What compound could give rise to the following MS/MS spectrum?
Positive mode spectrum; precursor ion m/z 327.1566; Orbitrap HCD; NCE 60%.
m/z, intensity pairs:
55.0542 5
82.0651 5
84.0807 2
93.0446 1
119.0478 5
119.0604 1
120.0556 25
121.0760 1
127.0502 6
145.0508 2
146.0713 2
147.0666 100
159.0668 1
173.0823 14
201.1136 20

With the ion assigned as [M+H]+, the free molecule has mass 327.1566 - 1.0073 = 326.1493.
The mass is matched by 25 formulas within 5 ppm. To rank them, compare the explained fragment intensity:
C16H18N6O2 +0.6 ppm, 100%
C13H19FN6O3 -2.9 ppm, 100%
C14H23N4O3P -4.5 ppm, 100%
Tied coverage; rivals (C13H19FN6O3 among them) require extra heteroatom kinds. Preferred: C16H18N6O2, +0.6 ppm, RDBE 11.
Taking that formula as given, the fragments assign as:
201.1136 C11H13N4+, loss of C5H6N2O2
173.0823 C9H9N4+, loss of C7H10N2O2
147.0666 C7H7N4+, loss of C9H12N2O2
127.0502 C5H7N2O2+, loss of C11H12N4
120.0556 C6H6N3+, loss of C10H13N3O2
82.0651 C5H8N+, loss of C11H11N5O2
55.0542 C4H7+, loss of C12H12N6O2
Interpreted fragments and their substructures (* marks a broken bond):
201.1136 *C1CCN(c2ccc3nccn3n2)CC1
127.0502 *Oc1ncc(OC)cn1
120.0556 *c1ccc2nccn2n1
82.0651 *C1CCN(*)CC1
The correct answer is 2-[(1-{imidazo[1,2-b]pyridazin-6-yl}piperidin-4-yl)oxy]-5-methoxypyrimidine, C16H18N6O2, SMILES COc1cnc(OC2CCN(c3ccc4nccn4n3)CC2)nc1.
